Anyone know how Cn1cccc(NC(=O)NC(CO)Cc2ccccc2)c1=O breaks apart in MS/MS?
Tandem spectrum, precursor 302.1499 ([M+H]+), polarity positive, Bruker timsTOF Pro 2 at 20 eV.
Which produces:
picco 91.0557 int. 6 C7H7+ / picco 117.0723 int. 9 C9H9+ / picco 125.0720 int. 100 C6H9N2O+ / picco 151.0513 int. 30 C7H7N2O2+ / picco 152.1080 int. 37 C9H14NO+
